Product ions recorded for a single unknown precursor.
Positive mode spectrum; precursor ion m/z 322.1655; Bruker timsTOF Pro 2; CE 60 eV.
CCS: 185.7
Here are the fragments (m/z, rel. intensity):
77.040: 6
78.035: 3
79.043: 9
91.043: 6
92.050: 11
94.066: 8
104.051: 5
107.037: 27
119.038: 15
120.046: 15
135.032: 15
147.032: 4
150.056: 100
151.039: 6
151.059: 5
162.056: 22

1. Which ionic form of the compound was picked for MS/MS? [M+H]+
2. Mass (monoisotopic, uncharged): 321.1576
3. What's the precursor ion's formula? C17H24NO5+
4. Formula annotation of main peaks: 162.056 C9H8NO2+, 150.056 C8H8NO2+, 135.032 C7H5NO2+, 120.046 C7H6NO+, 107.037 C6H5NO+
5. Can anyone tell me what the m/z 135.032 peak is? C7H5NO2+
6. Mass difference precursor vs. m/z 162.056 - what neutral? C8H16O3
7. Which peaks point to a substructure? 77.040 = phenyl
8. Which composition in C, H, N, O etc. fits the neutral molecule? C17H23NO5
9. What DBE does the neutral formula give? 7
10. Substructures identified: carboxylic acid, amide, methoxy, benzene ring
11. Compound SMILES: COc1cc(NC(=O)COC2CCCC(C)C2)ccc1C(=O)O
